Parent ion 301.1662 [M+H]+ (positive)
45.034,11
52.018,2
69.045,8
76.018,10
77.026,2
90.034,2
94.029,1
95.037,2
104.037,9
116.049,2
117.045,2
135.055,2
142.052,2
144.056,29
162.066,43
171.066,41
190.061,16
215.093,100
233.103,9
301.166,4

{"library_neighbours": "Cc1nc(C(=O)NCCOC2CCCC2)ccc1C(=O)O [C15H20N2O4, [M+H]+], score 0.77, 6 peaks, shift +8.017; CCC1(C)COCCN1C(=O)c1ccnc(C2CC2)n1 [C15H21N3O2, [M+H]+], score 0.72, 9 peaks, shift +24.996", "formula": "C16H20N4O2", "rdbe": "9", "smiles": "CCC1(C)COCCN1C(=O)c1cc(-n2cccn2)ccn1", "instrument": "Orbitrap ID-X, MSn scans merged into one pseudo-MS2", "collision_energy": "merged NCE 15/20/40/60"}
